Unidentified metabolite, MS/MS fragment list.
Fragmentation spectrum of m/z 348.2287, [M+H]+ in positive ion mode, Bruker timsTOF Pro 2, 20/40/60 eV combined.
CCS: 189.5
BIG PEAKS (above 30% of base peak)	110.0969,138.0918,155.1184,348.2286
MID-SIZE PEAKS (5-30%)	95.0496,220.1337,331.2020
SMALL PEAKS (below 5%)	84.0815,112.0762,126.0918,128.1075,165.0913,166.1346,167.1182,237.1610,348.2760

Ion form [M+H]+; neutral M computed as 348.2287 - 1.0073 = 347.2214.
10 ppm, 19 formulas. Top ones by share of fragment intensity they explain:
C12H29N9OS -0.4 ppm, 98%
C19H29N3O3 +1.5 ppm, 100%
C14H30ClN7O +4.0 ppm, 100%
C12H26FN9O2 +6.0 ppm, 100%
C15H25N9O +9.3 ppm, 96%
Tie-break: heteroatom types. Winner C19H29N3O3 (+1.5 ppm, RDBE 7); runner-up C14H30ClN7O needs more element kinds.
Peak-by-peak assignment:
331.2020 C19H27N2O3+, loss of ammonia (H3N)
220.1337 C13H18NO2+, loss of C6H12N2O
155.1184 C8H15N2O+, loss of C11H15NO2
138.0918 C8H12NO+, loss of C11H18N2O2
112.0762 C6H10NO+, loss of C13H20N2O2
110.0969 C7H12N+, loss of C12H18N2O3
95.0496 C6H7O+, loss of C13H23N3O2
Structural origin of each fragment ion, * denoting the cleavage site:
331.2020 *C1CCCC1C(=O)NCCN1CCc2cc(OC)c(OC)cc2C1
220.1337 *CCN1CCc2cc(OC)c(OC)cc2C1
155.1184 *CCNC(=O)C1CCCC1N
138.0918 *CCNC(=O)C1CCCC1*
Compound: COc1cc2c(cc1OC)CN(CCNC(=O)C1CCCC1N)CC2; Formula: C19H29N3O3
